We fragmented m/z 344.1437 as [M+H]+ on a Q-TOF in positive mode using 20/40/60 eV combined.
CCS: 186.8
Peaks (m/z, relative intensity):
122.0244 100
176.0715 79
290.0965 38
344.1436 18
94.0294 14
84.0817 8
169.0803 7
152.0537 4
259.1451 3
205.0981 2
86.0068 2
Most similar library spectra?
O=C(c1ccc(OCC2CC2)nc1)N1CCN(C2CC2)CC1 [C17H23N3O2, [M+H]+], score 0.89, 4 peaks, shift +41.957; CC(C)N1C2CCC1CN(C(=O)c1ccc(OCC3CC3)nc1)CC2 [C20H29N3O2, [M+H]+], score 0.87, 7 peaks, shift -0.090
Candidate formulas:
C18H21N3O2S (+2.8 ppm), C16H23FNO4P (+4.5 ppm), C11H21F3N5O2P (-6.0 ppm), C12H21ClF3N5O (-6.6 ppm), C10H19F6N3O3 (+9.8 ppm); 61 CHNOPSFCl formulas within 10 ppm
Empirical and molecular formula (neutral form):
C18H21N3O2S
Can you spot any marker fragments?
84.0817 = tetrahydropyridinium (piperidine type)
Annotation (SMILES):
O=C(c1ccc(OCC2CC2)nc1)N1CCCCC1c1nccs1
